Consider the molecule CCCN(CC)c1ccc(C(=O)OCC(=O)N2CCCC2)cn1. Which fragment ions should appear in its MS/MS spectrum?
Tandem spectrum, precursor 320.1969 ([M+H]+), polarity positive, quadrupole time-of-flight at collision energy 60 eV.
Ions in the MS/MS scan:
strong (>30%): 84.081 93.045 94.065 121.040 149.072
medium (5-30%): 66.034 78.034 134.084 139.051 163.087 167.082 191.119
